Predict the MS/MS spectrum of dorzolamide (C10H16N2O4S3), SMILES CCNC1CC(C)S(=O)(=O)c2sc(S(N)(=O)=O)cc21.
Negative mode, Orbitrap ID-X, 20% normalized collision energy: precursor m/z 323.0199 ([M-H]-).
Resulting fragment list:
ABUNDANT (30-100%): 323.0187 [C10H15N2O4S3-]. LESS ABUNDANT (5-30%): 77.9651 [NO2S-]. LOW ABUNDANCE (0-5%): 195.0954.
